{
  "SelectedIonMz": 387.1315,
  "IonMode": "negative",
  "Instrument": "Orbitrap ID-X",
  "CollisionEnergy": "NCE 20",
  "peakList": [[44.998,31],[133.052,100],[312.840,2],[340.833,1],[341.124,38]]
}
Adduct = [M+HCOO]-
Neutral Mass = 342.1328
Formula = C17H18N4O4
Class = Pyrrolopyrimidine nucleosides and nucleotides
Smiles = Nc1ncnc2c1ccn2C1OC(C(O)c2ccccc2)C(O)C1O
